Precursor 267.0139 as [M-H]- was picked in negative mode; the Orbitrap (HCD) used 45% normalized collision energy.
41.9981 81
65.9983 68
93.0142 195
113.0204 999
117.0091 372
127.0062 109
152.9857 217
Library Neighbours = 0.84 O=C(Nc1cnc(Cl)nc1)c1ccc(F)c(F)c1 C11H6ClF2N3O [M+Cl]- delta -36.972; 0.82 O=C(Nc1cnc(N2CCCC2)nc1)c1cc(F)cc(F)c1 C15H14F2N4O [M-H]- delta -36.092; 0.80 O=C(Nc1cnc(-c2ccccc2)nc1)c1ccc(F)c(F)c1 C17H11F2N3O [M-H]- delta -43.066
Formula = C12H7ClF2N2O
Fragments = 152.9857 C6H2ClN2O-; 127.0062 C5H4ClN2-; 117.0091 C6HN2O-; 113.0204 C6H3F2-; 93.0142 C6H2F-; 41.9981 CNO-
Diagnostic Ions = 41.9981 = cyanate
Smiles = O=C(Nc1ccc(Cl)nc1)c1ccc(F)c(F)c1
